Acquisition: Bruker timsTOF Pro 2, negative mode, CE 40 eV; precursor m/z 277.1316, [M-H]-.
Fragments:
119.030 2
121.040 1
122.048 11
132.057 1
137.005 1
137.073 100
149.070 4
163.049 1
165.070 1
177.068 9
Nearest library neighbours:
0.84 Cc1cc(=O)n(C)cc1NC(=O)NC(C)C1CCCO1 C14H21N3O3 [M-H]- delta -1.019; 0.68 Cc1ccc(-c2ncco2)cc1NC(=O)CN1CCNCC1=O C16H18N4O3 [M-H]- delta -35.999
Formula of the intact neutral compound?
C13H18N4O3
Q: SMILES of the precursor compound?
COC(C)c1noc(Cn2cnc(C(C)C)cc2=O)n1
